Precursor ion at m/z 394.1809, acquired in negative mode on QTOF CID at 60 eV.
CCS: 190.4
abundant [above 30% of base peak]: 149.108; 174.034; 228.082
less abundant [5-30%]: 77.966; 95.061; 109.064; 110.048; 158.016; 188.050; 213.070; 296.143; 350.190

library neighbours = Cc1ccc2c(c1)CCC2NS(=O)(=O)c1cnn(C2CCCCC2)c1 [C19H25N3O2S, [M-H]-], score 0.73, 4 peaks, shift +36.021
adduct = [M-H]-
candidate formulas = C19H29N3O4S (+0.8 ppm), C16H27F2N3O6 (+3.5 ppm), C14H27ClFN7O3 (+8.6 ppm); 77 CHNOPSFCl formulas within 10 ppm
formula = C19H29N3O4S
precursor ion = C19H28N3O4S-
fragments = 213.070 C9H13N2O2S-; 174.034 C5H8N3O2S-; 149.108 C9H13N2-; 109.064 C7H9O-; 95.061 C5H7N2-
smiles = CCc1nc(S(=O)(=O)N2CC(C(=O)O)C(C3CCCC3)C2)cn1CC1CC1
